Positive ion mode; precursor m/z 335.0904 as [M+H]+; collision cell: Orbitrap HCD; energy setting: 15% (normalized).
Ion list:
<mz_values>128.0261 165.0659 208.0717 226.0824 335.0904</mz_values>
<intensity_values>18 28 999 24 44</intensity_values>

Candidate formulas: C10H20F2N2O4S2 (-0.4 ppm), C15H15ClN4O3 (-0.4 ppm), C12H18N2O7S (-1.0 ppm); 48 CHNOPSFCl formulas within 5 ppm
Predicted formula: C15H15ClN4O3
What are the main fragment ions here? 208.0717 C9H10N3O3+
Functional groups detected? urea; benzene ring; pyrrolidine; pyrimidine; aryl chloride
Any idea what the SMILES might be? O=C(Nc1ccccc1Cl)N1CCC(c2cc(=O)[nH]c(=O)[nH]2)C1
Proposed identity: N-(2-chlorophenyl)-3-(2,6-dioxo-1,2,3,6-tetrahydropyrimidin-4-yl)pyrrolidine-1-carboxamide
